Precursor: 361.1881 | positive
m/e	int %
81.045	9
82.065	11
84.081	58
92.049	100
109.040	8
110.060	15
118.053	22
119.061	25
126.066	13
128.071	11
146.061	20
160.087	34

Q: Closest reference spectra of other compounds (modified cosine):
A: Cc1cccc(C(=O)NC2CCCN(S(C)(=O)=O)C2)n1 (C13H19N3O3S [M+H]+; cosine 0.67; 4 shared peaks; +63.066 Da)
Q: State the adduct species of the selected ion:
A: [M+H]+
Q: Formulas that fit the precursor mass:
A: C13H27F3N4O2S (+0.4 ppm), C11H30ClN6O3P (+0.8 ppm), C18H24N4O4 (+3.0 ppm), C11H29N4O7P (+9.5 ppm); 57 CHNOPSFCl formulas within 10 ppm
Q: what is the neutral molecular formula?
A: C18H24N4O4
Q: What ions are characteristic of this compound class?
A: 84.081 = tetrahydropyridinium (piperidine type)
Q: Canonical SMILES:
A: N1(C(=O)C2=NN(c3ccccc3)C(=O)C(C)N2)CCC(OCCO)CC1
Q: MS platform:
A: Bruker timsTOF Pro 2
Q: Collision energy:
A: 60 eV
Q: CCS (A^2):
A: 181.8
